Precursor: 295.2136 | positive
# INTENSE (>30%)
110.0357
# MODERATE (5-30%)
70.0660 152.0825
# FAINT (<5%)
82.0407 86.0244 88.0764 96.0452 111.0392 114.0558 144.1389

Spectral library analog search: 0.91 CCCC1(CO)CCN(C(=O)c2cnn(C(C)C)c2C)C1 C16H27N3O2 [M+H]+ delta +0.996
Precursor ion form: [M+H]+
What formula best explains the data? C15H26N4O2
Precursor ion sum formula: C15H27N4O2+
Output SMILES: CC(C)COC1CCN(C(=O)Nc2cnn(C(C)C)c2)C1
State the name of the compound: 3-(2-methylpropoxy)-N-[1-(propan-2-yl)-1H-pyrazol-4-yl]pyrrolidine-1-carboxamide
Which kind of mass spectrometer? Bruker timsTOF Pro 2
Energy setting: 40 eV
CCS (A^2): 183.9
